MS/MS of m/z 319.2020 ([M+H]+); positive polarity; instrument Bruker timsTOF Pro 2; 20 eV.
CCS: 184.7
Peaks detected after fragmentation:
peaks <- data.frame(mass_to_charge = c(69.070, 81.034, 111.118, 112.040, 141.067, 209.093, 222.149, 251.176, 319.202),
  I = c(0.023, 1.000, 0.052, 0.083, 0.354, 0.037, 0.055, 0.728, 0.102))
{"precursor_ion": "C18H27N2O3+", "formula": "C18H26N2O3", "smiles": "O=C(NC1CCCCCCC1)C1CC(=O)N(Cc2ccco2)C1"}
